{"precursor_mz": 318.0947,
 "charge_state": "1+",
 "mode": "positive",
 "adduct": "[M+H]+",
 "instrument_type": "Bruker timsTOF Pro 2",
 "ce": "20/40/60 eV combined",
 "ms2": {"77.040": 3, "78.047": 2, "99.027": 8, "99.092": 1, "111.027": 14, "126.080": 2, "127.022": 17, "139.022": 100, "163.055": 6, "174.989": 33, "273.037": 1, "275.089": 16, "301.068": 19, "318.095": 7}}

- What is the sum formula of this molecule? C12H19N3O3S2
- Which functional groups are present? sulfonamide; urea; thiophene
- SMILES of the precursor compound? O=S(=O)(c1sc(C)cc1C)N1CCCN(C(N)=O)CC1
